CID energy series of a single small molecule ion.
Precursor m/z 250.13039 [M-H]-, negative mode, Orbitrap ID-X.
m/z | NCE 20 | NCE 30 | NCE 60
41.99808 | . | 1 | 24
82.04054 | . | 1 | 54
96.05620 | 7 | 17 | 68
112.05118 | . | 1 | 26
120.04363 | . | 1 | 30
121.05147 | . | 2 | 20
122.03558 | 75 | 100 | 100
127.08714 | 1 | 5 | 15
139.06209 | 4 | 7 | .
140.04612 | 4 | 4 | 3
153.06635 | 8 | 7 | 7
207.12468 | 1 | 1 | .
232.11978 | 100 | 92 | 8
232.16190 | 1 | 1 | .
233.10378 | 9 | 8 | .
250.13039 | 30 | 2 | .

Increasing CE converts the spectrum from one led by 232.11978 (C11H14N5O-) to one led by 122.03558 (C5H4N3O-).
MS2 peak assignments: 232.11978 C11H14N5O-; 127.08714 C6H11N2O-; 122.03558 C5H4N3O-; 121.05147 C5H5N4-; 120.04363 C5H4N4-; 112.05118 C4H6N3O-; 96.05620 C4H6N3-; 82.04054 C3H4N3-
Formula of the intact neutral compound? C11H17N5O2
Annotated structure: Cc1nc(CC(=O)N2CCCCC2C(N)=O)n[nH]1
